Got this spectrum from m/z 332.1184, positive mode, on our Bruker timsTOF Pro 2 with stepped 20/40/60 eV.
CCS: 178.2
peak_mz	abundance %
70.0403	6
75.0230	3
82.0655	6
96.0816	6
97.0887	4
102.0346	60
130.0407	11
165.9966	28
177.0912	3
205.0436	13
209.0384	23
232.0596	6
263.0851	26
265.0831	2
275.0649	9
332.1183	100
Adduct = [M+H]+
Formula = C15H17N5O2S
Smiles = N#Cc1ccc(S(=O)(=O)N2CCCC(Cn3cncn3)C2)cc1
